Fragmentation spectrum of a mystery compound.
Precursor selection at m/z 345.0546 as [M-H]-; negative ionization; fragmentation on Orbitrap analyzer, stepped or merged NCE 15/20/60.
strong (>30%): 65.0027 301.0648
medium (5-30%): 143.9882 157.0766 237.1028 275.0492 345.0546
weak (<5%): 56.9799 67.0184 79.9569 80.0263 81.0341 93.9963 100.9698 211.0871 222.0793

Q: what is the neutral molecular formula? C16H14N2O5S
Assigned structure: Cc1oc(C(=O)O)cc1S(=O)(=O)N(C)c1cccc2cccnc12
